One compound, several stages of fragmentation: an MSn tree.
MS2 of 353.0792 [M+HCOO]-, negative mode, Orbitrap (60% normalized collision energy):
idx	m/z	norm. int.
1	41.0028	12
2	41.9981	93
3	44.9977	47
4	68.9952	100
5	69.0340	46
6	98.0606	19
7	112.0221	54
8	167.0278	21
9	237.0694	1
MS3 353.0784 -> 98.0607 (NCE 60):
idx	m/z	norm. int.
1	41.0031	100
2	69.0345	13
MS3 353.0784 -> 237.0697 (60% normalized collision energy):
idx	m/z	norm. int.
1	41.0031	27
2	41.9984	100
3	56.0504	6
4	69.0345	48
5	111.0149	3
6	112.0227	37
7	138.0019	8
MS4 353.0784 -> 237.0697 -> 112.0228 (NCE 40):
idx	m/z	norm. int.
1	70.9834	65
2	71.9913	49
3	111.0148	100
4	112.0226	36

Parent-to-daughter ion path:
C13H16F3N2O4S- -(C8H8F3NO3S)-> C5H8NO-
Formula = C12H15F3N2O2S
Smiles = Cc1cscc1NC(=O)N1CCC(O)(C(F)(F)F)CC1
